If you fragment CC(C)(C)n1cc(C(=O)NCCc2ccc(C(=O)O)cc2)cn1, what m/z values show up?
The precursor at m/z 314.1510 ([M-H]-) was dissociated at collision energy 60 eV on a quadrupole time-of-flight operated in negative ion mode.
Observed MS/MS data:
mz: [67.0311,92.0258,94.0174,110.0363,122.0347,123.0932,169.0766,214.0979]
intensity: [100,23,91,58,4,5,3,4]
